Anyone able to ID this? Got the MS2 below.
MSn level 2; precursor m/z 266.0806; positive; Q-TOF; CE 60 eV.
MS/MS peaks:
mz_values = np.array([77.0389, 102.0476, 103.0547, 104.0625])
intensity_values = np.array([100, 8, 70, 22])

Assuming [M+H]+, what neutral mass results? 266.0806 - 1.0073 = 265.0733 Da.
Accurate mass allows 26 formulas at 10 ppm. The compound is C11H12ClN5O (+1.1 ppm, 8 rings plus double bonds).
Fragment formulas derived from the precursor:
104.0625 C8H8+, loss of C3H5ClN5O
103.0547 C8H7+, loss of C3H6ClN5O
102.0476 C8H6+, loss of C3H7ClN5O
77.0389 C6H5+, loss of C5H8ClN5O; phenyl
What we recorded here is N-[1-(3-chlorophenyl)ethyl]-2-(1H-1,2,3,4-tetrazol-1-yl)acetamide, with formula C11H12ClN5O and SMILES CC(NC(=O)Cn1cnnn1)c1cccc(Cl)c1.
